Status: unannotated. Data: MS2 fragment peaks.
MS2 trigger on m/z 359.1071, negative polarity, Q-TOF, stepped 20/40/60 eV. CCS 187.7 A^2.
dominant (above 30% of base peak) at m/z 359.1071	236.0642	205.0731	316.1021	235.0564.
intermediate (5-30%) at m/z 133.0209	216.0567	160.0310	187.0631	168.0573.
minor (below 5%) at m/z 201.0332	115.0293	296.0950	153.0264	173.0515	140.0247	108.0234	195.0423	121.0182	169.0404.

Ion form [M-H]-; neutral M computed as 359.1071 + 1.0073 = 360.1144.
Candidate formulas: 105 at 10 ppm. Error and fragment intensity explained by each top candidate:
C18H20N2O4S 0.0 ppm, 100%
C16H14F2N6O2 -0.7 ppm, 100%
C17H18FN4O2P -2.1 ppm, 100%
Explained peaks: C16H14F2N6O2 ties C18H20N2O4S. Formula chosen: C16H14F2N6O2 (-0.7 ppm, RDBE 12).
Fragment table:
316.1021 C15H12F2N5O-, loss of isocyanic acid (CHNO)
296.0950 C15H11FN5O-, loss of CH2FNO
236.0642 C11H8F2N3O-, loss of C5H5N3O
187.0631 C9H7N4O-, loss of C7H6F2N2O
160.0310 C8H3FN3-, loss of C8H10FN3O2
140.0247 C8H2N3-, loss of C8H11F2N3O2
Which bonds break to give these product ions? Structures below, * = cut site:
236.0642 *CC(C*)c1nc(-c2ccc(C(F)F)nc2)no1
Structure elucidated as Cn1cc(N2CC(c3nc(-c4ccc(C(F)F)nc4)no3)CC2=O)cn1; its formula is C16H14F2N6O2.
